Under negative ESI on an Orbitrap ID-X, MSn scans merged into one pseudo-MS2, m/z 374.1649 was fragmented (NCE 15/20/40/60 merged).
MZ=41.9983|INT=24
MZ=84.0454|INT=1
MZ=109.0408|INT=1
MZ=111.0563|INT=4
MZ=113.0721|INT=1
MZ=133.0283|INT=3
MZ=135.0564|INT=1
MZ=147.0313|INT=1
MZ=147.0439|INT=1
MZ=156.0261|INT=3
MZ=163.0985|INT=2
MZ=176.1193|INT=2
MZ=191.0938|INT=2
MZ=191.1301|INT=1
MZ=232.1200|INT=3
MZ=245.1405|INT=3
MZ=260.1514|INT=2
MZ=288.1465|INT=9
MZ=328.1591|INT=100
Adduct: [M+HCOO]-. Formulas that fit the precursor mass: C14H21F2N5O2 (+1.1 ppm), C9H22ClF2N9 (+3.7 ppm), C12H26F2N3O3P (-3.9 ppm), C11H28ClN5O2S (+4.5 ppm); 16 CHNOPSFCl formulas within 5 ppm. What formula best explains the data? C14H21F2N5O2. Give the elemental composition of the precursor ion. C15H22F2N5O4-. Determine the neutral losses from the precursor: CH2O2 (formic acid from the adduct) to 328.1591. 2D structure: CC(C)Cn1ncc(NC(=O)N2CCNC(=O)C2C)c1C(F)F.
